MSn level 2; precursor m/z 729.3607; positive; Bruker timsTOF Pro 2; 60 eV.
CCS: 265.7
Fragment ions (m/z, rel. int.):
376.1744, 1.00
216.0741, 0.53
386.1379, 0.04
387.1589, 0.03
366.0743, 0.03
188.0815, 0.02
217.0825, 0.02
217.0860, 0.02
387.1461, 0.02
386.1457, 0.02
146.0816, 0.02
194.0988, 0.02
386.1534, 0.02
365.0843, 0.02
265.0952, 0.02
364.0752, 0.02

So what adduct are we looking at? [2M+Na]+. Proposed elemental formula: C19H23N5O2. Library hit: N-(3-ethyl-1H-pyrazol-5-yl)-3-{3-[4-(propan-2-yl)phenyl]-1,2,4-oxadiazol-5-yl}propanamide. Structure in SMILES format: CCc1cc(NC(=O)CCc2nc(-c3ccc(C(C)C)cc3)no2)[nH]n1.
